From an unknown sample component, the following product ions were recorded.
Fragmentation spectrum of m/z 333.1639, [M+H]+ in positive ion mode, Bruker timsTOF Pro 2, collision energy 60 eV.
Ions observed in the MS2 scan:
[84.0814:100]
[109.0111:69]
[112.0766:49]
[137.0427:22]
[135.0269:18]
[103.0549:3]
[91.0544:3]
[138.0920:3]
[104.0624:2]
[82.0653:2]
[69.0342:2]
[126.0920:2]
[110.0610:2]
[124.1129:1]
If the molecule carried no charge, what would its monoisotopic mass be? 332.1558. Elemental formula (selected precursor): C18H25N2O2S+. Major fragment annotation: 137.0427 C8H9S+; 135.0269 C8H7S+; 112.0766 C6H10NO+; 109.0111 C6H5S+; 84.0814 C5H10N+. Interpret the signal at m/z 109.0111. C6H5S+. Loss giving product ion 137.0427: C10H16N2O2. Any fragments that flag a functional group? 84.0814 = tetrahydropyridinium (piperidine type). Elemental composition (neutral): C18H24N2O2S. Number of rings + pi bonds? 8. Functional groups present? amide, thioether, benzene ring, piperidine. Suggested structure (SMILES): N1(C(=O)C2CC2)CCCC(C(=O)NCCSc2ccccc2)C1. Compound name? 1-cyclopropanecarbonyl-N-[2-(phenylsulfanyl)ethyl]piperidine-3-carboxamide.
